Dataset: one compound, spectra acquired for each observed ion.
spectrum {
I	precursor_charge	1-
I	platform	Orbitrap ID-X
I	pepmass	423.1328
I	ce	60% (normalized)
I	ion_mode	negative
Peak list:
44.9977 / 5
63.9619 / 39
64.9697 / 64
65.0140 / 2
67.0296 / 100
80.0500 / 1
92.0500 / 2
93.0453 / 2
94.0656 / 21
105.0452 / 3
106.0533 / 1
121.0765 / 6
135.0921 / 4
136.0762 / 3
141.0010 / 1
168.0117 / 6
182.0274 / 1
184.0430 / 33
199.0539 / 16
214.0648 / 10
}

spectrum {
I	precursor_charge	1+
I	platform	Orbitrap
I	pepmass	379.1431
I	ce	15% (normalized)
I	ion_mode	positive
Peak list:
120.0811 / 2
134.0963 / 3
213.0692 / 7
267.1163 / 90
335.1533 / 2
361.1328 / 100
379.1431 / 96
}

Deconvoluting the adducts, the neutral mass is 378.1346 from 423.1328 as [M+HCOO]-; 378.1358 from 379.1431 as [M+H]+.
Candidate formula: C17H22N4O4S. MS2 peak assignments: from the [M+HCOO]- precursor, 199.0539 C8H11N2O2S-; 184.0430 C8H10NO2S-; 67.0296 C3H3N2-; 64.9697 HO2S-; 63.9619 O2S-. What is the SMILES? c1(C(=O)O)cnn(C2CCCN(S(=O)(=O)c3cccc(N(C)C)c3)C2)c1.
